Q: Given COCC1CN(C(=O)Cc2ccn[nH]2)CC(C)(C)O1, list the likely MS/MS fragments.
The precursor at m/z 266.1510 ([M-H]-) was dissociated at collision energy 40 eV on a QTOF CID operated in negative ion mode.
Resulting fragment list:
151.053 (3), 146.047 (2, C8H6N2O-), 125.035 (7), 117.045 (4), 107.025 (100, C5H3N2O-), 81.046 (66, C4H5N2-), 79.030 (29, C4H3N2-)
Collision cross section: 160.8
